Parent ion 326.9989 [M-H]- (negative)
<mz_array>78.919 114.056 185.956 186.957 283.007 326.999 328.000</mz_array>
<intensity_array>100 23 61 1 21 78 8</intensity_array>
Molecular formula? C12H13BrN2O4. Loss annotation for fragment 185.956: C6H7NO3. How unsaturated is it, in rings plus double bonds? 7. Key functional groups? carboxylic acid; amide; pyridine; pyrrolidine; aryl bromide. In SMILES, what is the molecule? C(=O)(O)C1CCN(C(=O)Cn2cc(Br)ccc2=O)C1. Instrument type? Bruker timsTOF Pro 2. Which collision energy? 20/40/60 eV combined. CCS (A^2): 167.0.
